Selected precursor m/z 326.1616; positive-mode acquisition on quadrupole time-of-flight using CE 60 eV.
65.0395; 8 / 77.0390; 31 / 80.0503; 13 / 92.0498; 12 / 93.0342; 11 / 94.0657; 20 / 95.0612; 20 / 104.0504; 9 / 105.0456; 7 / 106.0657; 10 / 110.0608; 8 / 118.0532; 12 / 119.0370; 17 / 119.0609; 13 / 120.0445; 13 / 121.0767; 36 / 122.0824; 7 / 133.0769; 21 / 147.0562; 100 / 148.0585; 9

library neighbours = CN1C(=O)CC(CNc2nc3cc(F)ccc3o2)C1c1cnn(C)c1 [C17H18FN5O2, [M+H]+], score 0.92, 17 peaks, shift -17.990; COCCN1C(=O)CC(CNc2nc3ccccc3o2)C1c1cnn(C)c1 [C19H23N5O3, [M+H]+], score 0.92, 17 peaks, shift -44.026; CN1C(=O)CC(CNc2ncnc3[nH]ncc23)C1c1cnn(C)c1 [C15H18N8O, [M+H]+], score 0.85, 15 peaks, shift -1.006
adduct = [M+H]+
candidate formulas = C17H19N5O2 (+1.4 ppm), C12H19F4N5O (+5.4 ppm), C12H25FN3O4P (-7.2 ppm), C15H18F3N5 (+8.9 ppm), C14H29ClNO3P (-9.3 ppm); 31 CHNOPSFCl formulas within 10 ppm
formula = C17H19N5O2
precursor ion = C17H20N5O2+
name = (4S,5R)-4-{[(1,3-benzoxazol-2-yl)amino]methyl}-1-methyl-5-(1-methyl-1H-pyrazol-4-yl)pyrrolidin-2-one
smiles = CN1C(=O)CC(CNc2nc3ccccc3o2)C1c1cnn(C)c1
